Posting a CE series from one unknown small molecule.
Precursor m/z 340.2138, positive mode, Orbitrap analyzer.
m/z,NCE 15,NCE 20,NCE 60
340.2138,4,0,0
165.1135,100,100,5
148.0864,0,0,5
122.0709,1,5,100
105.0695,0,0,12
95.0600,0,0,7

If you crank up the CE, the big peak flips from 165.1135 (C8H13N4+) to 122.0709 (C6H8N3+).
Adduct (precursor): [M+H]+. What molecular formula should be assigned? C19H25N5O. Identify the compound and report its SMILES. Cc1ccccc1CC(C)NC(=O)N1CCN(c2cnccn2)CC1.
